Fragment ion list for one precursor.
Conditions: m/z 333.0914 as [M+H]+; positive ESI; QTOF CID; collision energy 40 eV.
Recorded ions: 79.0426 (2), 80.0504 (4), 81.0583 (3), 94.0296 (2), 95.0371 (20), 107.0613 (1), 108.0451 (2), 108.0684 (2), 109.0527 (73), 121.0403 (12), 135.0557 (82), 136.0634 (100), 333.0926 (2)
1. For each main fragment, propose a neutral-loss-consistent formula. 136.0634 C7H8N2O+; 135.0557 C7H7N2O+; 121.0403 C6H5N2O+; 109.0527 C6H7NO+; 95.0371 C5H5NO+; 80.0504 C5H6N+
2. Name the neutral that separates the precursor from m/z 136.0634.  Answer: C9H9O3S
3. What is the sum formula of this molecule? C16H16N2O4S
4. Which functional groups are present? aniline nitrogen, sulfonamide, benzene ring, pyridine
5. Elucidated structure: c1ccc2c(c1S(=O)(=O)N1CCOc3ccncc31)OC(C)C2
6. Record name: 4-[(2-methyl-2,3-dihydro-1-benzofuran-7-yl)sulfonyl]-2H,3H,4H-pyrido[4,3-b][1,4]oxazine
